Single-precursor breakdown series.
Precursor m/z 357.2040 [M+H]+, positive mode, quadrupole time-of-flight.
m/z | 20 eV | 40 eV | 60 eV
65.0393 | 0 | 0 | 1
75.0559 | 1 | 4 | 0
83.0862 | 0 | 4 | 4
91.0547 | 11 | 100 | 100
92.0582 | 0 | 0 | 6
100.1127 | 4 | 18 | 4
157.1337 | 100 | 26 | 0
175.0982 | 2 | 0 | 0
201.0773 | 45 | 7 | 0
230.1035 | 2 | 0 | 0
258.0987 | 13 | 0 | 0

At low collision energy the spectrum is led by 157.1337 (C8H17N2O+); at high energy, 91.0547 (C7H7+) takes over.
fragments: 258.0987 C12H12N5O2+; 201.0773 C10H9N4O+; 157.1337 C8H17N2O+; 100.1127 C6H14N+; 91.0547 C7H7+
formula: C18H24N6O2
smiles: O=C(CNC(=O)Nc1cn(Cc2ccccc2)nn1)NC1CCCCC1
